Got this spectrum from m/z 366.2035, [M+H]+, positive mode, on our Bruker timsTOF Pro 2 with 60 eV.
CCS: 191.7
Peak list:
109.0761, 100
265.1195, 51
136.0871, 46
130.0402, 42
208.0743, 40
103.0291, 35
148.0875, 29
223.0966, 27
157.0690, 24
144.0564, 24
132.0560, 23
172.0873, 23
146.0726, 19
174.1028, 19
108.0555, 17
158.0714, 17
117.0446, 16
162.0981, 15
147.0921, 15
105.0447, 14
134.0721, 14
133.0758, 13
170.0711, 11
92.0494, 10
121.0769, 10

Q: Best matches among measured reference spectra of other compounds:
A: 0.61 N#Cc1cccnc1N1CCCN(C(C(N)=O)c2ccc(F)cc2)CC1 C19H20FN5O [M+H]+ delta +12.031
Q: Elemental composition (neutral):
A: C19H23N7O
Q: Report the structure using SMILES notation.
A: n1c(C(=O)N(C)C)nc(C)c(C)c1N1CCC(Nc2ccnc(C#N)c2)C1
